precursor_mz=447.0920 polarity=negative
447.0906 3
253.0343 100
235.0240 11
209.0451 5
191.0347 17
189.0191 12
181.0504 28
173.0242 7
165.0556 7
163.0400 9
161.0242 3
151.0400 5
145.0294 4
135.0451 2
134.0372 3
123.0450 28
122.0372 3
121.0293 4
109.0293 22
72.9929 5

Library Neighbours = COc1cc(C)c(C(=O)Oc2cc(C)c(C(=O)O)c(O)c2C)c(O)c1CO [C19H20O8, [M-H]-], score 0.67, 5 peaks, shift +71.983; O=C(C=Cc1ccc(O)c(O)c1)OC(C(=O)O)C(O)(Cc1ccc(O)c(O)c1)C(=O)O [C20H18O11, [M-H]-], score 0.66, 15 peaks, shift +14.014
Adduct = [M-H]-
Formula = C21H20O11
Fragments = 253.0343 C11H9O7-; 235.0240 C11H7O6-; 191.0347 C10H7O4-; 189.0191 C10H5O4-; 181.0504 C9H9O4-; 163.0400 C9H7O3-; 123.0450 C7H7O2-; 109.0293 C6H5O2-
Diagnostic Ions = 163.0400 = coumarate
Rdbe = 12
Class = Phenylpropanoids and polyketides > Cinnamic acids and derivatives > Hydroxycinnamic acids and derivatives
Np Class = Shikimates and Phenylpropanoids / Phenylpropanoids (C6-C3) / Cinnamic acids and derivatives
Groups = carboxylic acid; ester; phenol; alcohol; methoxy; benzene ring
Smiles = COc1ccc(C=CC(=O)OC(C(=O)O)C(O)(Cc2ccc(O)c(O)c2)C(=O)O)cc1O
Name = Cimicifugic acid B
Instrument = Orbitrap ID-X
Collision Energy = merged NCE 15/20/60
